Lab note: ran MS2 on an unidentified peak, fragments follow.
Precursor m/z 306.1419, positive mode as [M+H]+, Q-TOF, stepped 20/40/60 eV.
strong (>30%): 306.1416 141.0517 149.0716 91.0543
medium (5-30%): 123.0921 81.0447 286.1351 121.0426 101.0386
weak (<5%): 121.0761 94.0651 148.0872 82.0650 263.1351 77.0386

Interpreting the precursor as [M+H]+ gives M = 306.1419 - 1.0073, i.e. 305.1346 Da.
formula_candidates=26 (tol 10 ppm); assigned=C16H17F2N3O; error=+2.1 ppm; rdbe=9
Interpretation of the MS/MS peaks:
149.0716 C8H9N2O+, loss of C8H9F2N
141.0517 C8H7F2+, loss of C8H11N3O
123.0921 C7H11N2+, loss of C9H7F2NO
91.0543 C7H7+, loss of C9H11F2N3O; benzyl/tropylium
81.0447 C4H5N2+, loss of C12H13F2NO
Confirmed: O=C(NCc1ccc(C(F)F)cc1)c1cnn2c1CCCC2 (C16H17F2N3O).
Other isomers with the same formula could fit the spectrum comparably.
